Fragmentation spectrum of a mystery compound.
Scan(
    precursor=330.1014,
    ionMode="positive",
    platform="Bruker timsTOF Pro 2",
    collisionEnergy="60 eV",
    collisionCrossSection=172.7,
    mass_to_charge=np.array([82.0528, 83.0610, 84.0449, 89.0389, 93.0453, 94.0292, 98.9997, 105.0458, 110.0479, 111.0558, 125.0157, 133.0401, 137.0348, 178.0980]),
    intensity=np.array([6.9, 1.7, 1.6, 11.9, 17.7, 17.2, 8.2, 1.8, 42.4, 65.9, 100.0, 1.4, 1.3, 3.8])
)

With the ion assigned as [M+H]+, the free molecule has mass 330.1014 - 1.0073 = 329.0941.
Formula: C17H16ClN3O2, +3.1 ppm, RDBE 11 (one of 59 candidates at 10 ppm).
Can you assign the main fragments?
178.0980 C9H12N3O+, loss of C8H5ClO
125.0157 C7H6Cl+, loss of C10H11N3O2; chlorobenzyl
111.0558 C5H7N2O+, loss of C12H10ClNO
94.0292 C5H4NO+, loss of C12H13ClN2O
93.0453 C5H5N2+, loss of C12H12ClNO2
89.0389 C7H5+, loss of C10H12ClN3O2
82.0528 C4H6N2+, loss of C13H11ClNO2
Identity: 2-(2-chlorophenyl)-N-[3-(3-cyanopropoxy)pyridin-2-yl]acetamide, C17H16ClN3O2, structure N#CCCCOc1cccnc1NC(=O)Cc1ccccc1Cl.
